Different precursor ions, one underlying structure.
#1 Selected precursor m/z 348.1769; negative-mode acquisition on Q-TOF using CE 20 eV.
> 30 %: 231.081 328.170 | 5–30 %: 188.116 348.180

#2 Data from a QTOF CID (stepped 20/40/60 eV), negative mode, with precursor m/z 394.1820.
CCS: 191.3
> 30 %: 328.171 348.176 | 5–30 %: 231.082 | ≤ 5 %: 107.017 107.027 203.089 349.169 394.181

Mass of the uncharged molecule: 349.1842 from 348.1769 as [M-H]-, 349.1838 from 394.1820 as [M+HCOO]-.
{"formula": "C15H28FN3O3S", "fragments": "from the [M+HCOO]- precursor, 348.176 C15H27FN3O3S-", "smiles": "CCCS(=O)(=O)N1CCC(NC(=O)N2CCCC(C)(F)C2)CC1", "name": "3-fluoro-3-methyl-N-[1-(propane-1-sulfonyl)piperidin-4-yl]piperidine-1-carboxamide"}
